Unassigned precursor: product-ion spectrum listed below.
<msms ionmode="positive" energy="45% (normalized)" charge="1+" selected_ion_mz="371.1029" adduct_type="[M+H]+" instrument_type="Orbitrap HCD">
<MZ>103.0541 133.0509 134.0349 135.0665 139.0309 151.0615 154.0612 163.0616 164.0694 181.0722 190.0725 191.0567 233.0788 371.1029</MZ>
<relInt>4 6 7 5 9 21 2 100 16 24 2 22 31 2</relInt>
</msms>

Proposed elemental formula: C17H15ClN6O2. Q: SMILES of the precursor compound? Cn1cnc2ncn(Cc3nc(CCc4ccc(Cl)cc4)no3)c(=O)c21.
